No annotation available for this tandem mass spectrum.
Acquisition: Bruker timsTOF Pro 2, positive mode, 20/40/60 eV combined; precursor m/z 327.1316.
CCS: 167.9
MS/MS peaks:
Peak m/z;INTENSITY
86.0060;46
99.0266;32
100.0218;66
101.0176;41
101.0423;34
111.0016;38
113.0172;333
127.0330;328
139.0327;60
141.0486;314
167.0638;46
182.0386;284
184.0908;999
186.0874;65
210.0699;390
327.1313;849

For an [M+H]+ ion, the uncharged species has mass 327.1316 - 1.0073 = 326.1243 Da.
Formula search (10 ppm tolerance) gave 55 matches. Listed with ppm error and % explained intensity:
C14H22N4OS2 +2.5 ppm, 98%
C13H24ClFN2O2S +3.7 ppm, 97%
C12H24FN2O3PS +4.3 ppm, 100%
Equal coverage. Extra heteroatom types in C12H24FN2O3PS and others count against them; C14H22N4OS2 stands (+2.5 ppm, RDBE 6).
Product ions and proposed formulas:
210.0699 C9H12N3OS+, loss of C5H11NS
184.0908 C8H14N3S+, loss of C6H9NOS
182.0386 C7H8N3OS+, loss of C7H15NS
141.0486 C6H9N2S+, loss of C8H14N2OS
127.0330 C5H7N2S+, loss of C9H16N2OS
113.0172 C4H5N2S+, loss of C10H18N2OS
100.0218 C4H6NS+, loss of C10H17N3OS
Fragments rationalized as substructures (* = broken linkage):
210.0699 *C(=O)N1CCCN(c2nccs2)CC1
184.0908 *N1CCCN(c2nccs2)CC1
Verdict: 4-(1,3-thiazol-2-yl)-N-[(thiolan-3-yl)methyl]-1,4-diazepane-1-carboxamide, formula C14H22N4OS2, SMILES O=C(NCC1CCSC1)N1CCCN(c2nccs2)CC1.
